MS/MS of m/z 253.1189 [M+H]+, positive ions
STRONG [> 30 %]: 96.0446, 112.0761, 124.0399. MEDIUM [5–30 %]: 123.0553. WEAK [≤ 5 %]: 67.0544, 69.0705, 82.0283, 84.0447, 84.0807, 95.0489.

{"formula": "C12H16N2O4", "precursor_ion": "C12H17N2O4+", "smiles": "Cc1cc(CC(=O)NC2CCC(C(=O)O)C2)no1", "instrument": "Bruker timsTOF Pro 2", "collision_energy": "40 eV", "ccs": "155.6"}
